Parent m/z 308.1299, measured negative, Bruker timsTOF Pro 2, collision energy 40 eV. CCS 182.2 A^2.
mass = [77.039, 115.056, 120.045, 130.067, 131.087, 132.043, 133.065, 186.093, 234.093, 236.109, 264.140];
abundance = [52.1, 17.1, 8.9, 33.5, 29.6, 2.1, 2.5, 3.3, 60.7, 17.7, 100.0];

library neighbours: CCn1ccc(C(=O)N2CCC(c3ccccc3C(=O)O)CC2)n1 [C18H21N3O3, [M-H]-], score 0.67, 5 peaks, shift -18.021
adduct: [M-H]-
candidate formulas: C19H19NO3 (+2.2 ppm), C14H20ClN5O (+5.0 ppm), C9H17F6N5 (-5.3 ppm), C16H23NO3S (-8.7 ppm); 31 CHNOPSFCl formulas within 10 ppm
formula: C19H19NO3
fragments: 264.140 C18H18NO-, 234.093 C16H12NO-, 131.087 C10H11-, 130.067 C9H8N-, 77.039 C6H5-
smiles: CCC1c2ccccc2CCN1C(=O)c1cccc(C(=O)O)c1
name: 3-(1-ethyl-1,2,3,4-tetrahydroisoquinoline-2-carbonyl)benzoic acid
